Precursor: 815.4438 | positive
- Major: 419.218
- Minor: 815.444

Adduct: [2M+Na]+
Formula: C21H28N6O2
Instrument: Bruker timsTOF Pro 2
Collision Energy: 20/40/60 eV combined
Ccs: 275.1
